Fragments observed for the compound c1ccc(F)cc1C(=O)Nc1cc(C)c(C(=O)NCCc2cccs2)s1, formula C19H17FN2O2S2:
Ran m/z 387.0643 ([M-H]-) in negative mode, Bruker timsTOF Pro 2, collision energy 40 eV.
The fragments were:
strong (>30%): 234.040 [C12H9FNOS-]
medium (5-30%): 387.063 [C19H16FN2O2S2-] 111.015 [C5H5NS-] 277.045 [C13H10FN2O2S-] 247.047 264.040 [C12H12N2OS2-] 233.032 [C12H8FNOS-] 138.002 [C6H4NOS-]
CCS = 198.0
